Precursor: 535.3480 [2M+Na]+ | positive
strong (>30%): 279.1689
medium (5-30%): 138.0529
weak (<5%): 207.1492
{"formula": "C13H24N2O3", "fragments": "279.1689 C13H24N2NaO3+; 138.0529 C5H9NNaO2+", "rdbe": "3", "groups": "carboxylic acid, amide, tertiary amine, piperidine", "smiles": "CC(C(=O)O)N(C)CC(=O)N1C(C)CCCC1C", "name": "2-{[2-(2,6-dimethylpiperidin-1-yl)-2-oxoethyl](methyl)amino}propanoic acid", "instrument": "Bruker timsTOF Pro 2", "collision_energy": "40 eV", "ccs": "231.2"}
